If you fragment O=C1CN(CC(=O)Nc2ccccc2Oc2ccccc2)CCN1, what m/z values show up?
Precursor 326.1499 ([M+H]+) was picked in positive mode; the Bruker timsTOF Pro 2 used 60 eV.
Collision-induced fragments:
85.076 100 C4H9N2+
91.055 9
93.057 4 C6H7N+
113.071 9 C5H9N2O+
120.045 3 C7H6NO+
180.081 2 C13H10N+
198.092 4 C13H12NO+
Ion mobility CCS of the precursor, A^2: 180.7
